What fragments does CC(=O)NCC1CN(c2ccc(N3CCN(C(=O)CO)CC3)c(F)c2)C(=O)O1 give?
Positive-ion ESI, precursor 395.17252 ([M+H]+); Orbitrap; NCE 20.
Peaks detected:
S > 30 % at m/z 353.16190 / 395.17264.
M 5–30 % at m/z 128.07062 / 252.11476 / 292.14658 / 337.16739 / 352.13101.
W ≤ 5 % at m/z 56.04956 / 254.12892 / 351.18304.
